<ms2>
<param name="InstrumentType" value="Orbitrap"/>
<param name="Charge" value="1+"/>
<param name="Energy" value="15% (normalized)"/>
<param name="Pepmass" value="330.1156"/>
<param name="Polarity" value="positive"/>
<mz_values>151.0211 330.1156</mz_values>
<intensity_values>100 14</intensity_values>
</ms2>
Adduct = [M+H]+
Formula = C18H19NO3S
Fragments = 151.0211 C8H7OS+
Rdbe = 10
Smiles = COc1ccc(C2SCC(=O)N2Cc2cccc(OC)c2)cc1
